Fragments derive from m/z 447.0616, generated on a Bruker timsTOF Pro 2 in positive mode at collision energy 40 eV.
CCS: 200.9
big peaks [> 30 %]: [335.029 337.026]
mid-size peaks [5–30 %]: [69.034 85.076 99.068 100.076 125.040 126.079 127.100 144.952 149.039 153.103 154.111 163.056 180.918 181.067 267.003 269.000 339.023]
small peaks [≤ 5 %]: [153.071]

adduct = [M+H]+
candidate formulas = C18H20ClFN2O4S2 (+1.4 ppm), C17H20FN2O5PS2 (+1.8 ppm), C11H17F3O15 (+5.3 ppm), C20H13F6O3P (+8.2 ppm); 397 CHNOPSFCl formulas within 10 ppm
formula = C18H20ClFN2O4S2
fragments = 335.029 C12H16ClN2O3S2+; 267.003 C8H12ClN2O2S2+; 127.100 C7H13NO+; 125.040 C7H6FO+; 69.034 C4H5O+
rdbe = 9
smiles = C1CN(C(=O)CCCOc2ccc(F)cc2)CCN1S(=O)(=O)c1ccc(Cl)s1
